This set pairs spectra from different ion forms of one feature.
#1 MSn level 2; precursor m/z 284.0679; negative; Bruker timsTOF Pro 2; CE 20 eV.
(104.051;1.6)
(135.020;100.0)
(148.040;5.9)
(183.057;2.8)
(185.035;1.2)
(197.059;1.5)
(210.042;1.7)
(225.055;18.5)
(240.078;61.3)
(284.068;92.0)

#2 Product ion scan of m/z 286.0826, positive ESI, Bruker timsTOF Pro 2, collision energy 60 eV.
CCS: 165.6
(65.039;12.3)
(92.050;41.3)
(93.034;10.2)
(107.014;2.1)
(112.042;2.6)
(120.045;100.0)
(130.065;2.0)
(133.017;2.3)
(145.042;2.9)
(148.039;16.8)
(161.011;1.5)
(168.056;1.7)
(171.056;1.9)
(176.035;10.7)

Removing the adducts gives 285.0752 from 284.0679 as [M-H]-, 285.0753 from 286.0826 as [M+H]+.
Q: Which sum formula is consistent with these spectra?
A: C14H11N3O4
Q: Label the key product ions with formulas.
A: from the [M+H]+ precursor, 176.035 C9H6NO3+; 120.045 C7H6NO+; 92.050 C6H6N+
Q: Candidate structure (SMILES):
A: Cn1c(=O)oc2c(C(=O)Nc3ccncc3O)cccc21
Q: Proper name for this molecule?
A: N-(3-hydroxypyridin-4-yl)-3-methyl-2-oxo-2,3-dihydro-1,3-benzoxazole-7-carboxamide
